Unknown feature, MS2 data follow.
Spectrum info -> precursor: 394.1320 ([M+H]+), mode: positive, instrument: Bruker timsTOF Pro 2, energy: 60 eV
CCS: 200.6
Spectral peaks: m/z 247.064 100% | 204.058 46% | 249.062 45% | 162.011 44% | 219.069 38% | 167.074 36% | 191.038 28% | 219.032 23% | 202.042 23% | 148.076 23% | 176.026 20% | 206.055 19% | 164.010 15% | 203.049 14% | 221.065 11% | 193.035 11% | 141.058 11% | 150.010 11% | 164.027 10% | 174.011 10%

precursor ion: C22H21ClN3O2+
fragments: 247.064 C13H12ClN2O+, 219.069 C12H12ClN2+, 204.058 C12H11ClN+, 167.074 C12H9N+, 162.011 C9H5ClN+
formula: C22H20ClN3O2
name: 6-chloro-2-cyclopropyl-N-(2-oxo-1,2,5,6,7,8-hexahydroquinolin-5-yl)quinoline-4-carboxamide
smiles: O=C(NC1CCCc2[nH]c(=O)ccc21)c1cc(C2CC2)nc2ccc(Cl)cc12
